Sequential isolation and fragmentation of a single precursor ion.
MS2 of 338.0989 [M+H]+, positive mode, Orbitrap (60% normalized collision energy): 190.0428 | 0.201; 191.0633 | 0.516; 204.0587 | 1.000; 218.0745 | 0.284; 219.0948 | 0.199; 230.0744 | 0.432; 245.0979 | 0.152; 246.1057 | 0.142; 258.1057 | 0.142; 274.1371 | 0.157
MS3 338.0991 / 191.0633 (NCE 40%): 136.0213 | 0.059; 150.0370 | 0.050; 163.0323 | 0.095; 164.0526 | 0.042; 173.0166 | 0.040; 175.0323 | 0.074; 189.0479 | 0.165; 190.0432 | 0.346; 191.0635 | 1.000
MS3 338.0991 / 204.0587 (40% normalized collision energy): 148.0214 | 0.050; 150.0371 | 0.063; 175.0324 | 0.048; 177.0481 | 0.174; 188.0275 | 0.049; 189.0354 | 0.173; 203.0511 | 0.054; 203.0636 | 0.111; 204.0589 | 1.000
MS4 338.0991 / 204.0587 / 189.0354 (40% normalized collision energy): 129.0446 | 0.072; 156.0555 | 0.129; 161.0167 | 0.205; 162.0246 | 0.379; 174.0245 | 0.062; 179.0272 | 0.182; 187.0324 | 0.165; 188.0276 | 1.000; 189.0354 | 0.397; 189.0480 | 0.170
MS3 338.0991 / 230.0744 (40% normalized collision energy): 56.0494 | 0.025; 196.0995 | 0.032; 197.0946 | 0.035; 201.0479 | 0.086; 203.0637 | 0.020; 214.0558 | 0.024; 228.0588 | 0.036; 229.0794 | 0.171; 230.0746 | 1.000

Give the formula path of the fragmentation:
C15H20N3O2S2+, minus C5H10O2S gives C10H10N3S+, minus CH3 gives C9H7N3S+
C15H20N3O2S2+, minus C3H8O2S gives C12H12N3S+
Q: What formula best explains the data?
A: C15H19N3O2S2
Q: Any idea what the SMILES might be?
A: CC1(C)CN(c2ncnc3sc4c(c23)CCC4)CCS1(=O)=O
